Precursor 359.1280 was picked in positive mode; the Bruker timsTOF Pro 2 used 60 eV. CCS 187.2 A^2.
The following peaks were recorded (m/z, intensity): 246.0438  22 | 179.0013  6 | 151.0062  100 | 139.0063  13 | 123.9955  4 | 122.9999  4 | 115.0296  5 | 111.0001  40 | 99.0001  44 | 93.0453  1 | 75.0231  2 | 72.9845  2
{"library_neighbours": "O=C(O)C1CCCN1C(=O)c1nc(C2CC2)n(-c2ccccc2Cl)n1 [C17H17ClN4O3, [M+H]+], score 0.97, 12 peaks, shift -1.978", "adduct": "[M+H]+", "candidate_formulas": "C10H17F3N6O5 (-1.5 ppm), C18H19ClN4O2 (+3.0 ppm), C21H15FN4O (-6.3 ppm), C10H20F2N6O4S (-7.7 ppm); 96 CHNOPSFCl formulas within 10 ppm", "formula": "C18H19ClN4O2", "rdbe": "11", "groups": "amide, alcohol, benzene ring, pyrrolidine, aryl chloride", "name": "5-[1-(2-chlorophenyl)-5-cyclopropyl-1H-1,2,4-triazole-3-carbonyl]-5-azaspiro[2.4]heptan-7-ol", "smiles": "O=C(c1nc(C2CC2)n(-c2ccccc2Cl)n1)N1CC(O)C2(CC2)C1"}
